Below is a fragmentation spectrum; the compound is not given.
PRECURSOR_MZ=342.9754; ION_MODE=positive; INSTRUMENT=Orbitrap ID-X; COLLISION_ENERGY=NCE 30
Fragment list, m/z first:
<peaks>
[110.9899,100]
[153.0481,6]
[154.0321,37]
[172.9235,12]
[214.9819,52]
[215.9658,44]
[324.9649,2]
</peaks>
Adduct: [M+H]+
Formula: C12H11BrN2O3S
Smiles: O=C(NCCNC(=O)c1cccs1)c1ccc(Br)o1
